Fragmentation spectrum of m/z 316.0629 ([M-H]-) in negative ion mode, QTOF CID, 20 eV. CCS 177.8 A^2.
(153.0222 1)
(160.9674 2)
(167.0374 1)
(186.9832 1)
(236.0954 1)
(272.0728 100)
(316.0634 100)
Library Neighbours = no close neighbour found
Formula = C13H17Cl2N3O2
Neutral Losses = CO2 (carbon dioxide) to 272.0728
Smiles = CCC(C(=O)O)N1CCN(c2ncc(Cl)cc2Cl)CC1
